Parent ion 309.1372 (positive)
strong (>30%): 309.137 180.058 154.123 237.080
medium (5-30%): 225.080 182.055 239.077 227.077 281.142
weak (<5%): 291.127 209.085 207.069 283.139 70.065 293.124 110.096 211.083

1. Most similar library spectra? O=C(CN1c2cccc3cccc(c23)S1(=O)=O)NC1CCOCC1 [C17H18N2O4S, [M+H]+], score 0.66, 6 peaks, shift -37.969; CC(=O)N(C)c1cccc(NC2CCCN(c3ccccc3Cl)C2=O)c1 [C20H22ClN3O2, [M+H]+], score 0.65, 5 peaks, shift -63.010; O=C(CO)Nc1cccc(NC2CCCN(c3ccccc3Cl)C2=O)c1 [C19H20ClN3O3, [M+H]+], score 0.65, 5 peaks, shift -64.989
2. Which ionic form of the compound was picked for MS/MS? [M+H]+
3. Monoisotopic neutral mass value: 308.1292
4. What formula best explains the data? C16H21ClN2O2
5. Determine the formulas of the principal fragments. 291.127 C16H20ClN2O+, 281.142 C15H22ClN2O+, 237.080 C12H14ClN2O+, 225.080 C11H14ClN2O+, 209.085 C11H14ClN2+, 180.058 C10H11ClN+, 154.123 C9H16NO+
6. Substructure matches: lactam, secondary amine, benzene ring, aryl chloride
7. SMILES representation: O=C1C(NC2CCOCC2)CCCN1c1ccccc1Cl
8. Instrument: Bruker timsTOF Pro 2
9. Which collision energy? 20 eV
10. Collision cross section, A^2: 173.3
